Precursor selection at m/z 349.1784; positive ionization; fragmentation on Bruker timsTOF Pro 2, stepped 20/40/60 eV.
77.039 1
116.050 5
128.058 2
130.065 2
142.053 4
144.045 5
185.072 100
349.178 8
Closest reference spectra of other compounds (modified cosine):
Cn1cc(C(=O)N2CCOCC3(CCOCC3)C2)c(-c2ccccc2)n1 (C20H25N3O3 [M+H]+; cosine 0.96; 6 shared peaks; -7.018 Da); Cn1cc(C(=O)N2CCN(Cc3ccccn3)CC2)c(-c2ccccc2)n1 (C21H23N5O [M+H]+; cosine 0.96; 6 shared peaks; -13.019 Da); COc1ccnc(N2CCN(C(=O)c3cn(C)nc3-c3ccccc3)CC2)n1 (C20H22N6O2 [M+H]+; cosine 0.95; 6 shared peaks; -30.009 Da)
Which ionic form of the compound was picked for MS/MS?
[M+H]+
Which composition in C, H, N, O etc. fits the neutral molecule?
C19H20N6O
Assign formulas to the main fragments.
185.072 C11H9N2O+, 142.053 C9H6N2+
Propose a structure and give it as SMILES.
Cn1cc(C(=O)N2CCN(c3cnccn3)CC2)c(-c2ccccc2)n1
